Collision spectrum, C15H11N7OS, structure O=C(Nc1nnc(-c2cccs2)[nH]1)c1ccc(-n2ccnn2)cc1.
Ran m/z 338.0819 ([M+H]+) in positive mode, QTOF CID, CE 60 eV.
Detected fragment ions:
63.0233 3
74.0155 4 C6H2+
75.0233 33 C6H3+
76.0308 19 C6H4+
89.0391 100 C7H5+
104.0264 35
116.0504 31
144.0450 5
